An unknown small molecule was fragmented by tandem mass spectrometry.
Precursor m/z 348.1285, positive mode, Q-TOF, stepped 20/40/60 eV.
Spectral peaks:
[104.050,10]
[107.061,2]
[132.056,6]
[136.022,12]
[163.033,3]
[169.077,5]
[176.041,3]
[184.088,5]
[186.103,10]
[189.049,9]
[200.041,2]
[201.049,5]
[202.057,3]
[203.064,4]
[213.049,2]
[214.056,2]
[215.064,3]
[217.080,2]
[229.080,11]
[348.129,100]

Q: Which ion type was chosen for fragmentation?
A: [M+H]+
Q: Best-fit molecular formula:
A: C19H17N5S
Q: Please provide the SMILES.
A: c1cnc(N2CCC(c3nc(-c4ccncc4)cs3)CC2)c(C#N)c1
